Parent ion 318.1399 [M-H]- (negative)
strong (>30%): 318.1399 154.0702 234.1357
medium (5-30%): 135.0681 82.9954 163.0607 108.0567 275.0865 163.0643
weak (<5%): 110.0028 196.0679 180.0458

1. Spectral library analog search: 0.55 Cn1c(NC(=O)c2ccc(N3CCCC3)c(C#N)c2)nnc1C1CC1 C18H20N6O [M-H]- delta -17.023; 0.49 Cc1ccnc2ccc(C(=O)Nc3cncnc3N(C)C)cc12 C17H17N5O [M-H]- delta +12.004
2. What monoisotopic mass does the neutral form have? 319.1467
3. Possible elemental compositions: C11H24ClF2N3O3 (-0.8 ppm), C15H21N5OS (+1.6 ppm), C9H24Cl2FN7 (+5.5 ppm), C7H17F4N9O (-6.4 ppm), C7H20ClF2N9O (+7.6 ppm); 31 CHNOPSFCl formulas within 10 ppm
4. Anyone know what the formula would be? C15H21N5OS
5. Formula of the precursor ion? C15H20N5OS-
6. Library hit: 1-[2-methyl-1-(thiophen-2-yl)propyl]-3-({5H,6H,7H-pyrrolo[2,1-c][1,2,4]triazol-3-yl}methyl)urea
7. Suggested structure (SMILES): CC(C)C(NC(=O)NCc1nnc2n1CCC2)c1cccs1
8. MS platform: Bruker timsTOF Pro 2
9. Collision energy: 20/40/60 eV combined
10. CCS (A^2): 175.3
